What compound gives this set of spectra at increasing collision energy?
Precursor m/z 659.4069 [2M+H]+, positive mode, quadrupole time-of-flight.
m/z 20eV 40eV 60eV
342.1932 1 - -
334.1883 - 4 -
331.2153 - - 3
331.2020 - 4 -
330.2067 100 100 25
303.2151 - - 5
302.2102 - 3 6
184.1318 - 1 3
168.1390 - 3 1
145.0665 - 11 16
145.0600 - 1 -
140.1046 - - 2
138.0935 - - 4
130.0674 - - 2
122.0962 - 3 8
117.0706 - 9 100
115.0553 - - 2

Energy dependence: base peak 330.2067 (C20H28NO3+) at low CE -> 117.0706 (C9H9+) at high CE.
Question: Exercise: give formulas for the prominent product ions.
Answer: 330.2067 C20H28NO3+; 145.0665 C10H9O+; 117.0706 C9H9+
Question: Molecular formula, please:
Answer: C20H27NO3
Question: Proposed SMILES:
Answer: CCOC1CC(O)C12CCN(C(=O)C1(c3ccccc3)CC1)CC2
